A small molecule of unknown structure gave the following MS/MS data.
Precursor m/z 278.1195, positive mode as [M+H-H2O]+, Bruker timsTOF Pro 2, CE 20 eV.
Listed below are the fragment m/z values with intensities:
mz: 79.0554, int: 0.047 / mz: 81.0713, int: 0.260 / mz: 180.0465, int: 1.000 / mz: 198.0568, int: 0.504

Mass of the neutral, [M+H-H2O]+ basis: 278.1195 + 17.0033 = 295.1228 Da
Within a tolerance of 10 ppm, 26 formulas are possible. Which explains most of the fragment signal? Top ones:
C12H19F2NO5 -1.2 ppm, 100%
C15H18FNO4 +2.7 ppm, 100%
C12H23Cl2N3O +3.3 ppm, 100%
C11H17N7OS +4.3 ppm, 100%
C18H17NO3 +6.6 ppm, 100%
Peak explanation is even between C15H18FNO4 and C18H17NO3. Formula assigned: C15H18FNO4 (+2.7 ppm, RDBE 7).
The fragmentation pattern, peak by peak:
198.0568 C9H9FNO3+, loss of C6H8
180.0465 C9H7FNO2+, loss of C6H10O
81.0713 C6H9+, loss of C9H8FNO3
Hit: (1-hydroxycyclopentyl)methyl 3-acetamido-4-fluorobenzoate, C15H18FNO4, c1cc(F)c(NC(C)=O)cc1C(=O)OCC1(O)CCCC1
